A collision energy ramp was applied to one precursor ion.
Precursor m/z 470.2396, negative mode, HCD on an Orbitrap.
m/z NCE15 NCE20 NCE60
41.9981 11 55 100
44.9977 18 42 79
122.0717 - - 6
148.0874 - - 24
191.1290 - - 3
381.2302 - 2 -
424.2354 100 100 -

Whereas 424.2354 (C23H30N5O3-) is the most intense fragment under gentle conditions, 41.9981 (CNO-) prevails under harsh ones.
Fragmented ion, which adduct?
[M+HCOO]-
Annotate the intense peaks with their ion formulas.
424.2354 C23H30N5O3-, 148.0874 C8H10N3-, 41.9981 CNO-
What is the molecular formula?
C23H31N5O3
Structure, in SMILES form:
COc1ccccc1CC(C)CC(=O)N1CCN(c2nnc(C)c(C)c2C(N)=O)CC1
